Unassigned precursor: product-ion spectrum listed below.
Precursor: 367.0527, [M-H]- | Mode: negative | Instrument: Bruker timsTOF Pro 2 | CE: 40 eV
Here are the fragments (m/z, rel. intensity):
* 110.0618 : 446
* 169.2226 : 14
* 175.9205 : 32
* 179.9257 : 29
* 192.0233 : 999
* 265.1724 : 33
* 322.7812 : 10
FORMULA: C16H17ClN2O4S
SMILES: CN(C)S(=O)(=O)c1ccc(C(=O)NC2CC2c2ccc(Cl)cc2)o1
